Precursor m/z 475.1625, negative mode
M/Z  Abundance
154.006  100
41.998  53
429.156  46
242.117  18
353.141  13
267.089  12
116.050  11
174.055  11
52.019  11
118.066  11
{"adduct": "[M+HCOO]-", "formula": "C23H27ClN2O4", "fragments": "429.156 C23H26ClN2O4-; 267.089 C13H16ClN2O2-; 154.006 C7H5ClNO-; 116.050 C8H6N-; 41.998 CNO-", "rdbe": "11", "groups": "ester; amide; methoxy; benzene ring; aryl chloride", "smiles": "COC(=O)C(Cc1ccccc1)NC(=O)C(CC(C)C)NC(=O)c1ccc(Cl)cc1", "instrument": "Orbitrap ID-X, MSn scans merged into one pseudo-MS2", "collision_energy": "stepped or merged NCE 15/20/40/60"}
